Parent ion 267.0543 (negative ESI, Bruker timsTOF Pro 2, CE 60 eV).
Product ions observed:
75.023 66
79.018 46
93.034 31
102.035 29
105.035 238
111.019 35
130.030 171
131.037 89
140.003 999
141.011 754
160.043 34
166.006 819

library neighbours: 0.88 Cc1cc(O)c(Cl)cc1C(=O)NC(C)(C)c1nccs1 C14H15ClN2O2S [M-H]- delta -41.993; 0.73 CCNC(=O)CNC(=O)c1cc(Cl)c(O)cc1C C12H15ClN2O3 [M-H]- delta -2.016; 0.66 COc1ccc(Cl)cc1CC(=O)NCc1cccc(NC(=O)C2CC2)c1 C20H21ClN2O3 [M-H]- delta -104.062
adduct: [M-H]-
formula: C12H13ClN2O3
fragments: 166.006 C8H5ClNO-; 141.011 C7H6ClO-; 140.003 C7H5ClO-; 130.030 C8H4NO-; 111.019 C4H3N2O2-; 105.035 C7H5O-; 93.034 C6H5O-; 75.023 C6H3-
smiles: Cc1cc(O)c(Cl)cc1C(=O)NC1(C(N)=O)CC1
